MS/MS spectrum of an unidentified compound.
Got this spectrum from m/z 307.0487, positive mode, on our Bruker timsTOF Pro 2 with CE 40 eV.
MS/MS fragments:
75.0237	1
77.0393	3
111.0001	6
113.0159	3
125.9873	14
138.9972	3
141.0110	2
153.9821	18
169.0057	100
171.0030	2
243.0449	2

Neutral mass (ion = [M+H]+): 307.0487 - 1.0073 = 306.0414 Da.
Taking C14H11ClN2O4 from the 81 candidates at 10 ppm (+2.3 ppm error, RDBE 10).
Working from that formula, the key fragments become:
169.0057 C8H6ClO2+, loss of C6H6N2O2
153.9821 C7H3ClO2+, loss of C7H9N2O2
125.9873 C6H3ClO+, loss of C8H9N2O3
111.0001 C6H4Cl+, loss of C8H8N2O4
77.0393 C6H5+, loss of C8H7ClN2O4; phenyl
Structural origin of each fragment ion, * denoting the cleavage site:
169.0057 *C(=O)c1c(Cl)cccc1OC
153.9821 *Oc1cccc(Cl)c1C(*)=O
125.9873 *Oc1cccc(Cl)c1*
111.0001 *c1cccc(Cl)c1*
The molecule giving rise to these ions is COc1cccc(Cl)c1C(=O)Nc1ccc([N+](=O)[O-])cc1 (C14H11ClN2O4).
